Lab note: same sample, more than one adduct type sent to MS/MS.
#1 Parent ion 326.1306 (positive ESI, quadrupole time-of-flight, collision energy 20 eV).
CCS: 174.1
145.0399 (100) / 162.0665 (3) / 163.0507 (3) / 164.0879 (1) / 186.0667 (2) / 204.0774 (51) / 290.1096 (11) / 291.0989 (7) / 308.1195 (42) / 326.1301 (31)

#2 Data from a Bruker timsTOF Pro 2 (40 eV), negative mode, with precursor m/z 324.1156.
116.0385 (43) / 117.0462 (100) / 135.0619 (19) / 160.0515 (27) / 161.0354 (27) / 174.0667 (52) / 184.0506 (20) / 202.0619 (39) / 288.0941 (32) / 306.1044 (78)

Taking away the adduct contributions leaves 325.1233 from 326.1306 as [M+H]+; 325.1229 from 324.1156 as [M-H]-.
{"formula": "C18H16FN3O2", "fragments": "from the [M+H]+ precursor, 308.1195 C18H15FN3O+; 291.0989 C17H13N3O2+; 290.1096 C18H13FN3+; 204.0774 C10H10N3O2+; 145.0399 C8H5N2O+", "smiles": "O=C(c1cccc2[nH]cnc12)N1CC(O)CC1c1cccc(F)c1"}
